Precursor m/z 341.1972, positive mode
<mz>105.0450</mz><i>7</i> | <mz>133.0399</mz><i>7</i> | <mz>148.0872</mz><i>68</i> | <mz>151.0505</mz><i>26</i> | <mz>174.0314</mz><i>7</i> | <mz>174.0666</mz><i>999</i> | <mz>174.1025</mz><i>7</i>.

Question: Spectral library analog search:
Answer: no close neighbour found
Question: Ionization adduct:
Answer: [M+H]+
Question: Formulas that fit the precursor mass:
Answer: C19H24N4O2 (0.0 ppm), C19H32OS2 (+1.4 ppm), C12H24N10S (-2.0 ppm), C13H30Cl2N6 (-2.9 ppm), C16H25FN4O3 (-3.4 ppm); 19 CHNOPSFCl formulas within 5 ppm
Question: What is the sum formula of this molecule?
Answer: C19H24N4O2
Question: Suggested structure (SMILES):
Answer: Cc1cc(NC(=O)NC2C3CCOC3C23CCCC3)cn2ccnc12
Question: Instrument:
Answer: Orbitrap ID-X
Question: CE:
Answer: NCE 60
